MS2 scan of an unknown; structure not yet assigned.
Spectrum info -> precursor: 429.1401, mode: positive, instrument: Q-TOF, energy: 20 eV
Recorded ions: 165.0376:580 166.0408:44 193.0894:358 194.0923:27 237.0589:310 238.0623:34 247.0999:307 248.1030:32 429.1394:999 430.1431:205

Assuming [M+H]+, what neutral mass results? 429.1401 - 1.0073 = 428.1328 Da.
Of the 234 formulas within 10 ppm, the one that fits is C21H21FN4O3S (+2.3 ppm, RDBE 13).
Fragment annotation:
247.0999 C12H12FN4O+, loss of C9H10O2S
237.0589 C12H13O3S+, loss of C9H9FN4
Proposed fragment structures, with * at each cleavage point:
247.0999 *CCC(=O)Nc1ncn(Cc2cccc(F)c2)n1
237.0589 *C(=O)CCS(=O)(=O)c1ccc2c(c1)CCC2
Top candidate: 3-(2,3-dihydro-1H-indene-5-sulfonyl)-N-{1-[(3-fluorophenyl)methyl]-1H-1,2,4-triazol-3-yl}propanamide, C21H21FN4O3S, SMILES O=C(CCS(=O)(=O)c1ccc2c(c1)CCC2)Nc1ncn(Cc2cccc(F)c2)n1
